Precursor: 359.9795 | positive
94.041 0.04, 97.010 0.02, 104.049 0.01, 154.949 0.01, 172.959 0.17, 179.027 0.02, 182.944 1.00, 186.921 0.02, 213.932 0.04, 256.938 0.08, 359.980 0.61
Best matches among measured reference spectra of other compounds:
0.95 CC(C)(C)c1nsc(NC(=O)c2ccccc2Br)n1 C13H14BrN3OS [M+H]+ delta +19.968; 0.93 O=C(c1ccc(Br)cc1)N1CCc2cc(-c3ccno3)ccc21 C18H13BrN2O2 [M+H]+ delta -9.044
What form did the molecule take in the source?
[M+H]+
Neutral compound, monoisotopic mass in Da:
358.9728
Molecular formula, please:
C15H10BrN3OS
Molecular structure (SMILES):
O=C(Nc1nc(-c2ccccc2)ns1)c1cccc(Br)c1
Which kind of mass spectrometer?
Orbitrap ID-X
Energy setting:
merged NCE 20/45/60
